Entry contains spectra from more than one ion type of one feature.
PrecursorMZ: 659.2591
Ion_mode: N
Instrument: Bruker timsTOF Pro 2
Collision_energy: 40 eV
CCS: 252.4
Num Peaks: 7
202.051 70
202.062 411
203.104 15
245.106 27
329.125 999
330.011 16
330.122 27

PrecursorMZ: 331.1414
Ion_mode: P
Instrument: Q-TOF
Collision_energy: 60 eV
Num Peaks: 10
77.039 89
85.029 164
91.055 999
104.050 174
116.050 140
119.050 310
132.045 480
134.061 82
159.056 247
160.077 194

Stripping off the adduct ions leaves 330.1332 from 659.2591 as [2M-H]-; 330.1341 from 331.1414 as [M+H]+.
Formula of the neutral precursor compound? C16H18N4O4. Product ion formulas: from the [M+H]+ precursor, 160.077 C10H10NO+; 132.045 C8H6NO+; 119.050 C8H7O+; 104.050 C7H6N+; 91.055 C7H7+. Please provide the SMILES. O=C(O)CC1CN(C(=O)c2ccccc2Cn2cncn2)CCO1. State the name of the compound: 2-(4-{2-[(1H-1,2,4-triazol-1-yl)methyl]benzoyl}morpholin-2-yl)acetic acid.
